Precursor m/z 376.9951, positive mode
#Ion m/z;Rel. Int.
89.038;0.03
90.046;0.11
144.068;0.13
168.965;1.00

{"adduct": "[M+H]+", "neutral_mass": "375.9881", "formula": "C16H13BrN2O2S", "smiles": "c1cc(Br)ccc1CS(=O)(=O)Nc1cccc2cccnc12", "name": "(4-bromophenyl)-N-(8-quinolinyl)methanesulfonamide", "instrument": "Orbitrap ID-X", "collision_energy": "NCE 60%"}
